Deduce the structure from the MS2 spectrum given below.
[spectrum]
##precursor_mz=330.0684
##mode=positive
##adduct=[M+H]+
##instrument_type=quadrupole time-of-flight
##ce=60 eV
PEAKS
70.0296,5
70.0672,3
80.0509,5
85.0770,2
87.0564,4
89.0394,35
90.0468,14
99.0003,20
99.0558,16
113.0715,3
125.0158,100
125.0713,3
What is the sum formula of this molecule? C13H16ClN3O3S
Propose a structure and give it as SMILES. Cc1cccc(Cl)c1S(=O)(=O)N1CC(N2CCNC2=O)C1
